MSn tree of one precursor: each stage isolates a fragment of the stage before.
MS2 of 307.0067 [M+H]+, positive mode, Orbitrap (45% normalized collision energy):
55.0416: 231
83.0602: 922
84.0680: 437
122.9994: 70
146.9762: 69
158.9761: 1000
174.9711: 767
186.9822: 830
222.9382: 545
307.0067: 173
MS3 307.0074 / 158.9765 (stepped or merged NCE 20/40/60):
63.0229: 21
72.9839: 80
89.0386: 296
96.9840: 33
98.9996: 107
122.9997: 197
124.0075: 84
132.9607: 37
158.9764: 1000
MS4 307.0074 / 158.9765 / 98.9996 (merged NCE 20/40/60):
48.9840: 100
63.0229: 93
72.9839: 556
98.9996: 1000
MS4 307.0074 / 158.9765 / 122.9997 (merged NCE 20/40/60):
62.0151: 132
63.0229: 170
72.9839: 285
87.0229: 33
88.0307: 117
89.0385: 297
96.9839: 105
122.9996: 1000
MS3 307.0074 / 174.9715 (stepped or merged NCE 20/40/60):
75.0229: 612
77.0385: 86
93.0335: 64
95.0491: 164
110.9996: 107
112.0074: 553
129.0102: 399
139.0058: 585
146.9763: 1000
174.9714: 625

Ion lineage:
C11H13Cl2N2O2S+, minus C4H8N2O2S gives C7H5Cl2+, minus C2HCl gives C5H4Cl+
C11H13Cl2N2O2S+, minus C4H8N2O2S gives C7H5Cl2+, minus ClH gives C7H4Cl+
Formula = C11H12Cl2N2O2S
Smiles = CC1=NCCN1S(=O)(=O)c1cc(C)c(Cl)cc1Cl
